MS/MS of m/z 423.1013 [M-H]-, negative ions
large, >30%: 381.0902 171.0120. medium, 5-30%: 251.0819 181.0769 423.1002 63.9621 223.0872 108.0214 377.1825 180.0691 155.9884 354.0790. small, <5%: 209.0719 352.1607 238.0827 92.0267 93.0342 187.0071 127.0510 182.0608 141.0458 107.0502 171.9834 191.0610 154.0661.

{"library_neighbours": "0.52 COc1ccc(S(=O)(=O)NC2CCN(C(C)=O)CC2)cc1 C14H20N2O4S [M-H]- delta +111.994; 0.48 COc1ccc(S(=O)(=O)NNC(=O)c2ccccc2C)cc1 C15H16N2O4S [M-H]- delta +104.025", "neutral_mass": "424.1093", "formula": "C22H20N2O5S", "smiles": "COc1ccc(S(=O)(=O)N(C(C)=O)c2ccccc2C=Cc2cc[n+]([O-])cc2)cc1", "instrument": "Orbitrap ID-X, MSn scans merged into one pseudo-MS2", "collision_energy": "NCE 15/20/40/60 merged"}
